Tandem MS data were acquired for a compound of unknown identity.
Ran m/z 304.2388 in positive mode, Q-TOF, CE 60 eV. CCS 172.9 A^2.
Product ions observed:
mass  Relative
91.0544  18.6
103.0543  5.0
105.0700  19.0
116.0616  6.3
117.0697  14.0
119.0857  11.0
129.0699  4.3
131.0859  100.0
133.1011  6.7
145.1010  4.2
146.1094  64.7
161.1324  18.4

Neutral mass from [M+H]+: 304.2388 - 1.0073 = 303.2315 Da.
A 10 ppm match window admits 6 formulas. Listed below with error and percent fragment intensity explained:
C18H29N3O +1.5 ppm, 100%
C15H30FN3O2 -2.2 ppm, 26%
C16H34NO2P -3.9 ppm, 26%
C17H34ClNO -4.5 ppm, 0%
C11H26FN9 +6.6 ppm, 33%
Fragments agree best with C18H29N3O, which has 6 rings plus double bonds and a +1.5 ppm error.
Main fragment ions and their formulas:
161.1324 C12H17+, loss of C6H13N3O
146.1094 C11H14+, loss of C7H16N3O
131.0859 C10H11+, loss of C8H19N3O
105.0700 C8H9+, loss of C10H21N3O
91.0544 C7H7+, loss of C11H23N3O; benzyl/tropylium
Q: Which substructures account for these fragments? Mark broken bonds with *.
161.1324 *CCc1ccc(C(C)(C)C)cc1
146.1094 *Cc1ccc(C(C)(C)C)cc1
131.0859 *c1ccc(C(C)(C)C)cc1
105.0700 *CCc1ccc(*)cc1
Conclusion: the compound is CC(C)(C)c1ccc(CCN2CCCN(C(N)=O)CC2)cc1, formula C18H29N3O.
